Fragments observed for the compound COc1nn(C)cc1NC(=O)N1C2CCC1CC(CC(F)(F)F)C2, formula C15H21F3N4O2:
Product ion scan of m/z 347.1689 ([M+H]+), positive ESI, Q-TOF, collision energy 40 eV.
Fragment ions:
S [> 30 %] at m/z 177.089 [C9H12F3+]; 194.116 [C9H15F3N+].
M [5–30 %] at m/z 93.070 [C7H9+]; 126.067; 149.058 [C7H8F3+].
W [≤ 5 %] at m/z 113.077; 154.062 [C6H8N3O2+]; 157.083.
Collision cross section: 178.8
